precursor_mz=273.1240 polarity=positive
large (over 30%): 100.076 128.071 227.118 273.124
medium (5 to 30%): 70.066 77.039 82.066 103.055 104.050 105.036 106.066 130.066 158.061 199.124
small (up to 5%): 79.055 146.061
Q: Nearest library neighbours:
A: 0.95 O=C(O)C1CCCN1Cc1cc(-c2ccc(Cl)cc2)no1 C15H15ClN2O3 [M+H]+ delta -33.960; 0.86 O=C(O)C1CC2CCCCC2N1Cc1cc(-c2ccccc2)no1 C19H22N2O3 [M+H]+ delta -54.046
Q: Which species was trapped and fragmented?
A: [M+H]+
Q: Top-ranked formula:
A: C15H16N2O3
Q: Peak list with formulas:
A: 227.118 C14H15N2O+; 128.071 C6H10NO2+; 100.076 C5H10NO+
Q: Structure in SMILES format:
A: O=C(O)C1CCCN1Cc1cc(-c2ccccc2)no1
Q: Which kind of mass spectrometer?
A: Bruker timsTOF Pro 2
Q: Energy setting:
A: 20/40/60 eV combined
Q: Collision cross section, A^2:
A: 167.5
